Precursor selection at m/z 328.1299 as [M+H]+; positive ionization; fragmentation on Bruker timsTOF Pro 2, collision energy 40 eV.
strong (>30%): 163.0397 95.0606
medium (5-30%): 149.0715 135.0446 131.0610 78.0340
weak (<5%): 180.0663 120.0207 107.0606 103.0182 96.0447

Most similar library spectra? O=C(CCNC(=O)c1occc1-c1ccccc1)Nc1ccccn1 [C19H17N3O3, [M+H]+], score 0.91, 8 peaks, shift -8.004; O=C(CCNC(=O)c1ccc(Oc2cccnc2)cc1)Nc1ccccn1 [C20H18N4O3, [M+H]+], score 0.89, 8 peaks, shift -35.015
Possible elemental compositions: C12H20F3N3O2S (-0.6 ppm), C17H17N3O4 (+2.2 ppm), C11H18N7O3P (+5.3 ppm), C12H23F2N3OS2 (-7.5 ppm); 50 CHNOPSFCl formulas within 10 ppm
MolecularFormula: C17H17N3O4
Formula, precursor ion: C17H18N3O4+
Label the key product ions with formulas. 163.0397 C9H7O3+, 149.0715 C8H9N2O+, 135.0446 C8H7O2+, 131.0610 C8H7N2+, 107.0606 C6H7N2+, 95.0606 C5H7N2+, 78.0340 C5H4N+
Tentative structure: c1ccc(C(=O)NCCC(=O)Nc2ccccn2)cc1C(=O)OC
Q: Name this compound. methyl 3-({2-[(pyridin-2-yl)carbamoyl]ethyl}carbamoyl)benzoate
